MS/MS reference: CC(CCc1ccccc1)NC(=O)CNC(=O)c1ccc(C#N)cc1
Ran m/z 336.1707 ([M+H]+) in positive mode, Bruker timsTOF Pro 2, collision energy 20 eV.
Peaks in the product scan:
91.0546 (21, C7H7+), 130.0294 (17, C8H4NO+), 133.1018 (11, C10H13+), 150.1282 (100, C10H16N+), 159.0560 (23, C9H7N2O+), 187.0507 (21, C10H7N2O2+), 318.1598 (3, C20H20N3O+), 336.1697 (4, C20H22N3O2+)
CCS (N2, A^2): 184.3
